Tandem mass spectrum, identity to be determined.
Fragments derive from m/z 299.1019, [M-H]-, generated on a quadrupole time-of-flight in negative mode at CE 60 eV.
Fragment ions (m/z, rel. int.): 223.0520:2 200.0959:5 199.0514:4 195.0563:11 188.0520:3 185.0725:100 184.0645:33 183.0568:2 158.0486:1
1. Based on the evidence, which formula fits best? C14H15F3N2O2
2. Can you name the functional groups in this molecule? benzene ring, pyrimidine, trifluoromethyl
3. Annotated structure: CC(C)c1ccc2nc(COCC(F)(F)F)[nH]c(=O)c2c1
